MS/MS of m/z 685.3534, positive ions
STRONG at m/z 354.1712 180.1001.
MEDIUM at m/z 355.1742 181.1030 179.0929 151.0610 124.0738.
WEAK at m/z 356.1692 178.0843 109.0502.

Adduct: [2M+Na]+
Formula: C16H29NO4S
Fragments: 354.1712 C16H29NNaO4S+; 180.1001 C8H15NNaO2+; 178.0843 C8H13NNaO2+; 124.0738 C5H11NNaO+
Smiles: CC(C(=O)NCC1CCCO1)S(=O)(=O)C1CCC(C)(C)CC1
Instrument: Bruker timsTOF Pro 2
Collision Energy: 60 eV
Ccs: 258.6
